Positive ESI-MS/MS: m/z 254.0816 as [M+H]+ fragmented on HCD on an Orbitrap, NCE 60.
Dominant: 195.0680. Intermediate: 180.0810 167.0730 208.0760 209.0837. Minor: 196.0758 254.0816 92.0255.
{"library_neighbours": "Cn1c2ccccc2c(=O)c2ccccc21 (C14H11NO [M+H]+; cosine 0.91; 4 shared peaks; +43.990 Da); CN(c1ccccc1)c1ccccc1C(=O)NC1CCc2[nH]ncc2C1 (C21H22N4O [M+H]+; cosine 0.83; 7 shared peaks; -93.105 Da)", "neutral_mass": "253.0739", "formula": "C15H11NO3", "fragments": "209.0837 C14H11NO+, 208.0760 C14H10NO+, 195.0680 C13H9NO+, 180.0810 C13H10N+, 167.0730 C12H9N+", "class": "Benzoquinolines", "smiles": "O=C(O)Cn1c2ccccc2c(=O)c2ccccc21", "name": "Cridanimod"}
